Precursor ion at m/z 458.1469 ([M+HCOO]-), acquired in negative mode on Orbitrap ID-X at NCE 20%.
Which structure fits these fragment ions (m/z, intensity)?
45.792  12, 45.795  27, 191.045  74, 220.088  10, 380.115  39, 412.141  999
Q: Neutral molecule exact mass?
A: 413.1488
Q: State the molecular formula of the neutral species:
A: C23H19N5O3
Q: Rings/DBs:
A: 17
Q: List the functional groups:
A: amide, methoxy, carbamate, benzene ring, pyridine, pyrazole
Q: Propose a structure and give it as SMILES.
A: COC(=O)Nc1ccc(NC(=O)c2cn(-c3ccccc3)nc2-c2cccnc2)cc1
